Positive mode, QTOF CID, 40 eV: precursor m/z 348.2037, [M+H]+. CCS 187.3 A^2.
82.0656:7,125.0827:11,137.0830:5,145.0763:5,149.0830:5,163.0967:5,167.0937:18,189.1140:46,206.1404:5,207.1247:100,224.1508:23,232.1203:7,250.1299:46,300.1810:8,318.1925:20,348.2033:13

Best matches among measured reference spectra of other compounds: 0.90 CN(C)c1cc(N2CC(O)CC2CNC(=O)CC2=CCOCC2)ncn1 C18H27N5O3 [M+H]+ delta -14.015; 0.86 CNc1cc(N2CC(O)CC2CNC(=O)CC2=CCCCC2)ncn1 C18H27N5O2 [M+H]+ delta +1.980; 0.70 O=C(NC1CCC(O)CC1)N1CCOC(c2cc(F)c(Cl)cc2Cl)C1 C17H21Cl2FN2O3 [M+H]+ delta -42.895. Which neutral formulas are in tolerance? C14H26FN5O4 (-1.3 ppm), C17H25N5O3 (+2.0 ppm), C15H30N3O4P (-2.8 ppm), C14H29N5O3S (-7.7 ppm), C14H26F5N3O (-9.2 ppm); 24 CHNOPSFCl formulas within 10 ppm. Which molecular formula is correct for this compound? C17H25N5O3. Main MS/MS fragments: 318.1925 C16H24N5O2+, 250.1299 C11H16N5O2+, 224.1508 C10H18N5O+, 207.1247 C10H15N4O+, 189.1140 C10H13N4+. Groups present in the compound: amide, alcohol, pyrrolidine, pyrimidine. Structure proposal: CNc1cc(N2CC(O)CC2CNC(=O)CC2=CCOCC2)ncn1.
